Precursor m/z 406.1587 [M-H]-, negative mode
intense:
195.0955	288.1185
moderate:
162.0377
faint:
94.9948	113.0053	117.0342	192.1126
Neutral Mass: 407.1667
Candidate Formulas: C12H25ClF3N7O3 (+0.1 ppm), C23H25N3O2S (-1.9 ppm), C14H27FN7O2PS (-2.2 ppm), C20H26FN3O3S (-4.7 ppm), C18H23ClFN7O (+5.7 ppm); 129 CHNOPSFCl formulas within 10 ppm
Formula: C23H25N3O2S
Rdbe: 13
Smiles: O=C(NC1CCCN(C(=O)Cc2ccccc2)C1)c1cccn1Cc1cccs1
Instrument: Bruker timsTOF Pro 2
Collision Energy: 40 eV
Ccs: 199.6
